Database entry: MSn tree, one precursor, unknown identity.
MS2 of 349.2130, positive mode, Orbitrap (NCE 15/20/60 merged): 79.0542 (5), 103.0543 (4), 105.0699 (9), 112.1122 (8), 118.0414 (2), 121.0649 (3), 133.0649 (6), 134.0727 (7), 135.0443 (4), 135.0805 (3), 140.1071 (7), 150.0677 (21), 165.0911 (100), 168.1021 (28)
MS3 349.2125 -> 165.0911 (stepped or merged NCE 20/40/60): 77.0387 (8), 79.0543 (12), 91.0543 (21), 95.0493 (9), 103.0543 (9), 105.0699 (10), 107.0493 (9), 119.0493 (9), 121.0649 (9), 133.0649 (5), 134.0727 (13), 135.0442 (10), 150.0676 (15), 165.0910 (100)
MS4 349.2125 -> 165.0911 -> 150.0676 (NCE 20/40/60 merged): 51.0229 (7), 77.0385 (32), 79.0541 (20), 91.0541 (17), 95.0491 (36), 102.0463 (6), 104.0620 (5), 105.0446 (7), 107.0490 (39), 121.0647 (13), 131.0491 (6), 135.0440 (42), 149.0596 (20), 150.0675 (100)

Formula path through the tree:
C19H29N2O4+ -(C9H16N2O2)-> C10H13O2+ -(CH3)-> C9H10O2+
Adduct	[M+H]+
Formula	C19H28N2O4
Smiles	COc1ccc(C(C)NC(=O)CN2CCCCCCC2=O)cc1OC
